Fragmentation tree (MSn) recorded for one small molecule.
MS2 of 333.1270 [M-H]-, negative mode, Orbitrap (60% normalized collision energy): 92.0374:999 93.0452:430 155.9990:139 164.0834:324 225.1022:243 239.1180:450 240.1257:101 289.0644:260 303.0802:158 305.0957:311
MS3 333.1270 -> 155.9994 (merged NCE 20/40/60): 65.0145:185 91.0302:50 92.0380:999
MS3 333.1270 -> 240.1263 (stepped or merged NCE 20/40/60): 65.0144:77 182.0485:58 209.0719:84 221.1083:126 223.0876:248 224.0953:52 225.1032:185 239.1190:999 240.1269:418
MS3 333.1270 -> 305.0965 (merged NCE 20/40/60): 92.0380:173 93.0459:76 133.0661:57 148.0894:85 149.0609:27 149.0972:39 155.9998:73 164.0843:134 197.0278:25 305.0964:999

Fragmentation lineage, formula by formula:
C17H21N2O3S- -(C12H17O)-> C5H4N2O2S-
C17H21N2O3S- -(C2H4)-> C15H17N2O3S-
- Formula: C17H22N2O3S
- Molecular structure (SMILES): CCOc1ccc(C(C)(C)C)cc1S(=O)(=O)Nc1ccncc1
